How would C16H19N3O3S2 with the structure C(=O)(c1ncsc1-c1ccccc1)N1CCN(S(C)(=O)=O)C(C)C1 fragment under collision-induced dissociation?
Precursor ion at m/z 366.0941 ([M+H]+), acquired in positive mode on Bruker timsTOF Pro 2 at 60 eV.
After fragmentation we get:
peaks = {89.0389: 0.29, 116.0498: 0.13, 127.0427: 0.04, 133.0114: 1.00, 159.0146: 0.02, 160.0221: (0.25, "C9H6NS+"), 161.0061: 0.09, 188.0170: (0.62, "C10H6NOS+")}
